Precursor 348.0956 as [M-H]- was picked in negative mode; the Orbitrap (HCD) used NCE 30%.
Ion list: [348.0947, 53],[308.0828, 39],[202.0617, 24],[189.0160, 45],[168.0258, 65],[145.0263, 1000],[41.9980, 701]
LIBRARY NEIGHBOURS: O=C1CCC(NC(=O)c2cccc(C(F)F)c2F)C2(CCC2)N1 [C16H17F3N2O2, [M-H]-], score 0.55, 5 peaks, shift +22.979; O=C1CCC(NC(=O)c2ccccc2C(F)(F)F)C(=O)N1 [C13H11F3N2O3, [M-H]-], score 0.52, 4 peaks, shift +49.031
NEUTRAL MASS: 349.1038
CANDIDATE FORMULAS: C12H15ClF3N7 (-0.2 ppm), C13H23Cl2F2NO3 (+1.6 ppm), C17H14F3N3O2 (-2.7 ppm); 44 CHNOPSFCl formulas within 5 ppm
FORMULA: C17H14F3N3O2
PRECURSOR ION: C17H13F3N3O2-
FRAGMENTS: 308.0828 C17H11FN3O2-, 145.0263 C7H4F3-, 41.9980 CNO-
SMILES: Cn1nccc1-c1ccc(CNC(=O)c2ccccc2C(F)(F)F)o1
